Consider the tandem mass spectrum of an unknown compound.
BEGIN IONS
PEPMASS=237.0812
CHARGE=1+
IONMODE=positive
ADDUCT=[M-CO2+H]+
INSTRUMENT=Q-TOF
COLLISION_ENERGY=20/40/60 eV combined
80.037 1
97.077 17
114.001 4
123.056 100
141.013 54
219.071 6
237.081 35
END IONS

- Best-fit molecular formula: C11H12N4O3S
- Compound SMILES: Cc1cc(C(=O)Nc2nc(CC(=O)O)cs2)n(C)n1
- What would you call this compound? 2-[2-(1,3-dimethyl-1H-pyrazole-5-amido)-1,3-thiazol-4-yl]acetic acid
